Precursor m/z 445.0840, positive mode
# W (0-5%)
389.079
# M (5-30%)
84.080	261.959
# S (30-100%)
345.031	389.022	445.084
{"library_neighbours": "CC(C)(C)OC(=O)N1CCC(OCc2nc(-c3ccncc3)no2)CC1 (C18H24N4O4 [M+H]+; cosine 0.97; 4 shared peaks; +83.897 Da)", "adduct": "[M+H]+", "formula": "C15H21IN6O2", "fragments": "389.022 C11H14IN6O2+; 345.031 C10H14IN6+; 261.959 C5H5IN5+; 84.080 C5H10N+", "rdbe": "8", "groups": "carbamate; piperidine; pyrazole; pyrimidine", "smiles": "CC(C)(C)OC(=O)N1CCCC(n2nc(I)c3c(N)ncnc32)C1", "instrument": "Orbitrap ID-X", "collision_energy": "NCE 20%"}
